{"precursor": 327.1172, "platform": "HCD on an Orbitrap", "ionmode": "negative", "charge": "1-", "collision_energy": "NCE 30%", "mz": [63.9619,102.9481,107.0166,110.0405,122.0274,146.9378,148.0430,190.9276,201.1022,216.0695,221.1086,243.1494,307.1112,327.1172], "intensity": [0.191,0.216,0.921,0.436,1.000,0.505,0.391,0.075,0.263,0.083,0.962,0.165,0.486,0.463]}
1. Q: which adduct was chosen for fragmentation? [M-H]-
2. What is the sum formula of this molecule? C15H21FN2O3S
3. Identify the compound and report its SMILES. CCCS(=O)(=O)N1CCC(C(=O)Nc2ccccc2F)CC1
4. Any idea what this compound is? N-(2-fluorophenyl)-1-(propylsulfonyl)-4-piperidinecarboxamide
